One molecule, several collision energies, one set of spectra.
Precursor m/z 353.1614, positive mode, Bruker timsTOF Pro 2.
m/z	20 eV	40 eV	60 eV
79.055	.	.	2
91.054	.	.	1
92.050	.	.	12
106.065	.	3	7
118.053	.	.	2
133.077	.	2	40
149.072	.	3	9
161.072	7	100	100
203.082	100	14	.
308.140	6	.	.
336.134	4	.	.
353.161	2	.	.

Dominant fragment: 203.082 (C11H11N2O2+) at low energy, 161.072 (C9H9N2O+) at high energy.
adduct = [M+H]+
fragments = 203.082 C11H11N2O2+, 161.072 C9H9N2O+, 133.077 C8H9N2+
formula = C19H20N4O3
smiles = Cn1c(=O)n(CCC(=O)NC(C(N)=O)c2ccccc2)c2ccccc21
